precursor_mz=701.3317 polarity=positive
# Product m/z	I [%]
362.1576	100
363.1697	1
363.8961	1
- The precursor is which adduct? [2M+Na]+
- Provide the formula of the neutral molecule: C18H21N5O2
- Instrument: Bruker timsTOF Pro 2
- Which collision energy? stepped 20/40/60 eV
- Collision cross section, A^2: 252.3
